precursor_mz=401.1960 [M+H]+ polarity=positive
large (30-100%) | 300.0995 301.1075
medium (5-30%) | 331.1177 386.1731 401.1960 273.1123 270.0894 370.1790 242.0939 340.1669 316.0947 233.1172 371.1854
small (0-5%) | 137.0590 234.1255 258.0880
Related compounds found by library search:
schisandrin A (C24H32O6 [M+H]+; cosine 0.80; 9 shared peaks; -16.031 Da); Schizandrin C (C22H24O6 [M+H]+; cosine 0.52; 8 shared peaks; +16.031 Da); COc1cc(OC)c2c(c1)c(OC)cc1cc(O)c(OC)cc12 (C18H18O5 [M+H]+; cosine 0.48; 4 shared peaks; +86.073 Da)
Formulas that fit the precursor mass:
C19H24F4N4O (+0.2 ppm), C23H28O6 (+0.3 ppm), C18H28F4O5 (+3.6 ppm), C18H37ClO3S2 (+3.6 ppm), C9H25F5N10S (-4.3 ppm); 50 CHNOPSFCl formulas within 5 ppm
Assigned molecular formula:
C23H28O6
Assigned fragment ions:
386.1731 C22H26O6+; 370.1790 C22H26O5+; 331.1177 C18H19O6+; 301.1075 C17H17O5+; 300.0995 C17H16O5+; 273.1123 C16H17O4+; 270.0894 C16H14O4+; 242.0939 C15H14O3+
Enter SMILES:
COc1cc2c(c(OC)c1OC)-c1c(cc3c(c1OC)OCO3)CC(C)C(C)C2
In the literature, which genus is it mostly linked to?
Schisandra
Instrument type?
Orbitrap ID-X
CE:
30% (normalized)
